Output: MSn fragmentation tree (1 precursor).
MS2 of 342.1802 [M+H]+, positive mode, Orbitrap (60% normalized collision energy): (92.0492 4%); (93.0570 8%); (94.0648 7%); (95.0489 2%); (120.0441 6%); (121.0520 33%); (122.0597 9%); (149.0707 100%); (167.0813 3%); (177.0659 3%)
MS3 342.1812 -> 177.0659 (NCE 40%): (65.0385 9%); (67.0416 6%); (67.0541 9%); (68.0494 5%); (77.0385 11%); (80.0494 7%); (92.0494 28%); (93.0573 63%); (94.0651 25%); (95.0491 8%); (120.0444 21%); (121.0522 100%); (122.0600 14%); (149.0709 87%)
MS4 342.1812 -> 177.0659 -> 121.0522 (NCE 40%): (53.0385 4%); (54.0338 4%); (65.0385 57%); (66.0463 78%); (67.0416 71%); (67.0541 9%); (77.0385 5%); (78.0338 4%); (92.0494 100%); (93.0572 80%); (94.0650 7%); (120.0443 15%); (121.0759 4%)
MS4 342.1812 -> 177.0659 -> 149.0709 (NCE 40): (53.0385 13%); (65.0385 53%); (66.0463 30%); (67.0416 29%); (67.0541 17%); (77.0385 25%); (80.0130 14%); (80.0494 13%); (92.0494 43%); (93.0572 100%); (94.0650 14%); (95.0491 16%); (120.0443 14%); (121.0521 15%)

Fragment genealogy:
C19H24N3O3+ -(C10H15NO)-> C9H9N2O2+ -(C2H2NO)-> C7H7NO+
C19H24N3O3+ -(C10H15NO)-> C9H9N2O2+ -(CO)-> C8H9N2O+
{"formula": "C19H23N3O3", "smiles": "Cc1cc(C)cc(OCCNC(=O)Cn2nc(C3CC3)ccc2=O)c1"}
